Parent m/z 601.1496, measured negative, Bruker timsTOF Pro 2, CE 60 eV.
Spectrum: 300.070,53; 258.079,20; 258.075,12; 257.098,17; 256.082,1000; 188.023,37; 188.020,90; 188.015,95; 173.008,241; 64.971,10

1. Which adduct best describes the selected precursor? [2M-H]-
2. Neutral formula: C13H16FNO4S
3. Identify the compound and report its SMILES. Cc1cc(S(=O)(=O)N2CCC(C)(C(=O)O)C2)ccc1F
